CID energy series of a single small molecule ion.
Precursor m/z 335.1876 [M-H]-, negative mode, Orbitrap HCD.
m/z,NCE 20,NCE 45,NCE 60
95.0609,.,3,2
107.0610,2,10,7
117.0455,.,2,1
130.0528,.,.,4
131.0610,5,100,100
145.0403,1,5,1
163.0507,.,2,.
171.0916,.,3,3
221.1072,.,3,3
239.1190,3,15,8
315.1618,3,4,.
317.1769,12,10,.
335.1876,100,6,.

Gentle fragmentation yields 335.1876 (C20H23N4O-) as the main ion, while stronger fragmentation makes 131.0610 (C8H7N2-) the main ion.
fragments: 317.1769 C20H21N4-; 239.1190 C15H15N2O-; 131.0610 C8H7N2-; 107.0610 C6H7N2-
formula: C20H24N4O
smiles: N1C2=C(C(=O)CC(C)(C)C2)C(c2cnn(C)c2C)Nc2ccccc21
